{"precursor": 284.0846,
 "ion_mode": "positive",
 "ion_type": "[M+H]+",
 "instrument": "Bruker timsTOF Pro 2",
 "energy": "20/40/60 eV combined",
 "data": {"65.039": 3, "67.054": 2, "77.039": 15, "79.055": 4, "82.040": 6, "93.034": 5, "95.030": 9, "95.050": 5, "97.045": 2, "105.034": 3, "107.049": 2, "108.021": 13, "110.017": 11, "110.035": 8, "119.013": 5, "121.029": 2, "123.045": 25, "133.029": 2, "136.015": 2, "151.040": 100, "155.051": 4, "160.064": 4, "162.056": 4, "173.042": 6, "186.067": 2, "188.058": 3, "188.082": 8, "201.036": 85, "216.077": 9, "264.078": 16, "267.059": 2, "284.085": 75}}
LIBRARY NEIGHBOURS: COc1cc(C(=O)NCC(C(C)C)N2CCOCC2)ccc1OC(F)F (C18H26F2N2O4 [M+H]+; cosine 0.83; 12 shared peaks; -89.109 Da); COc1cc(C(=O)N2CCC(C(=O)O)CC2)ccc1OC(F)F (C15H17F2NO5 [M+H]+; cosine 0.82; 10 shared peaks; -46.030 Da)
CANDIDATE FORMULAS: C7H17N5O3S2 (+0.1 ppm), C12H11F2N3O3 (+1.7 ppm), C10H16F2NO4P (-4.2 ppm); 32 CHNOPSFCl formulas within 10 ppm
FORMULA: C12H11F2N3O3
DIAGNOSTIC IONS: 77.039 = phenyl
SMILES: FC(F)Oc1ccc(C(=O)Nc2cn[nH]c2)cc1OC
